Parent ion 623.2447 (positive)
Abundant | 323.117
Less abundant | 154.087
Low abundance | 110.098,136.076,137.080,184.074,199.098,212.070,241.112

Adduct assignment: [2M+Na]+. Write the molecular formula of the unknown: C17H17FN2O2. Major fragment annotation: 323.117 C17H17FN2NaO2+; 184.074 C10H11NNaO+; 136.076 C8H10NO+. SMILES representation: COc1ccc(C)c2c1N(C(=O)c1ccc(F)cn1)CCC2. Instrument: Bruker timsTOF Pro 2. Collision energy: 60 eV. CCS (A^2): 248.6.
